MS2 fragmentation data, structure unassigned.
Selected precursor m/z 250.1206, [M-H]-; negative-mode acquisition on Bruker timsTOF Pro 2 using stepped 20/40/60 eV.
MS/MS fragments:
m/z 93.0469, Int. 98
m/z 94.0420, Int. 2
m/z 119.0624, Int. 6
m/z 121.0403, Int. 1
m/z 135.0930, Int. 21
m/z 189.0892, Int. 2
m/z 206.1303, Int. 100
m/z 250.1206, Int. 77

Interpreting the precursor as [M-H]- gives M = 250.1206 + 1.0073, i.e. 251.1279 Da.
Exam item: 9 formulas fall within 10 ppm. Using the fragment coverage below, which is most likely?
C9H18FN3O4 -1.0 ppm, 87%
C10H22NO4P -3.1 ppm, 99%
C12H17N3O3 +3.5 ppm, 99%
C11H22ClNO3 -3.8 ppm, 90%
Tie-break: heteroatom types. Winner C12H17N3O3 (+3.5 ppm, RDBE 6); runner-up C10H22NO4P needs more element kinds.
Identify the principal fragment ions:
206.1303 C11H16N3O-, loss of carbon dioxide (CO2)
135.0930 C8H11N2-, loss of C4H5NO3
119.0624 C7H7N2-, loss of C5H9NO3
93.0469 C5H5N2-, loss of C7H11NO3
Which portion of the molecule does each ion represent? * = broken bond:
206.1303 *C(C)NC(=O)c1cccnc1NC(C)C
135.0930 *c1cccnc1NC(C)C
93.0469 *Nc1ncccc1*
We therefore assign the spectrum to CC(C)Nc1ncccc1C(=O)NC(C)C(=O)O, a compound of formula C12H17N3O3.
